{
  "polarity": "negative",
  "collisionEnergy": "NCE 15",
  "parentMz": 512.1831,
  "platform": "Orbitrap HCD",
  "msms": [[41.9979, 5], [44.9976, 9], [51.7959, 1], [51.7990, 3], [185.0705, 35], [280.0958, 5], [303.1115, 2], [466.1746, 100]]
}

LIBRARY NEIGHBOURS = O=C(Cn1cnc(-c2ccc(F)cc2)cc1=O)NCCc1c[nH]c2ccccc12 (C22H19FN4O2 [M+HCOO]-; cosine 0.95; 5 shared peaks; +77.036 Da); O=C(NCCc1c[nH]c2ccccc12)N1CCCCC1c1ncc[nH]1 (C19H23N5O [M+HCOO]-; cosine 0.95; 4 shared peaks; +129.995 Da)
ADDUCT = [M+HCOO]-
CANDIDATE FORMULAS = C28H25N3O4 (+0.8 ppm), C17H31Cl2F4N5O (+1.5 ppm), C18H32ClFN5O4P (-3.3 ppm), C20H30Cl2F3N5 (+4.0 ppm); 118 CHNOPSFCl formulas within 5 ppm
FORMULA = C28H25N3O4
PRECURSOR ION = C29H26N3O6-
FRAGMENTS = 44.9976 CHO2-; 41.9979 CNO-
SMILES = CN1C(=O)c2ccccc2C(C(=O)NCCc2c[nH]c3ccccc23)C1c1ccc2c(c1)OCO2
